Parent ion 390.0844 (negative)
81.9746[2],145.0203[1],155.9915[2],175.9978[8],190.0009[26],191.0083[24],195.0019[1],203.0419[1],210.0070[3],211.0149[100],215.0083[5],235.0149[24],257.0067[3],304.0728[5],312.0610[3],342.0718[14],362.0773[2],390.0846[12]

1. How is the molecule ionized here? [M-H]-
2. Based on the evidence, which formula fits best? C17H15F2N5O2S
3. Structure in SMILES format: CC1(Cn2cc(C(=O)Nc3nc(-c4cc(F)ccc4F)cs3)nn2)COC1
4. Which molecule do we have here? N-[4-(2,5-difluorophenyl)-1,3-thiazol-2-yl]-1-[(3-methyloxetan-3-yl)methyl]-1H-1,2,3-triazole-4-carboxamide
5. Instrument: Bruker timsTOF Pro 2
6. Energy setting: stepped 20/40/60 eV
7. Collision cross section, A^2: 199.2
